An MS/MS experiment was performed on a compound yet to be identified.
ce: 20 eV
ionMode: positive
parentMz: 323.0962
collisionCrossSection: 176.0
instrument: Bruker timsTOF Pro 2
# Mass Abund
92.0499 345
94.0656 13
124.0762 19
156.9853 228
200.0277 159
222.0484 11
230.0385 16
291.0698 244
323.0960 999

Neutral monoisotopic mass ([M+H]+): 323.0962 - 1.0073 = 322.0889 Da
Tolerance 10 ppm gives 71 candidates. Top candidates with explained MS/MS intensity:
C11H13F3N4O4 +0.1 ppm, 100%
C17H14N4OS +0.3 ppm, 100%
C16H16ClFN2O2 +1.5 ppm, 100%
C15H16FN2O3P +2.1 ppm, 100%
The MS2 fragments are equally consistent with C16H16ClFN2O2 and with C11H13F3N4O4; C16H16ClFN2O2 is the formula (+1.5 ppm, RDBE 9).
So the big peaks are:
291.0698 C15H13ClFN2O+, loss of methanol (CH4O)
200.0277 C9H8ClFNO+, loss of C7H9NO
156.9853 C7H3ClFO+, loss of C9H14N2O
92.0499 C6H6N+, loss of C10H11ClFNO2
Fragments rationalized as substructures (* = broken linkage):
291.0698 *CCN(Cc1cccnc1)C(=O)c1ccc(Cl)cc1F
156.9853 *C(=O)c1ccc(Cl)cc1F
92.0499 *Cc1cccnc1
Assigned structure N(CCOC)(Cc1cccnc1)C(=O)c1ccc(Cl)cc1F; molecular formula C16H16ClFN2O2.
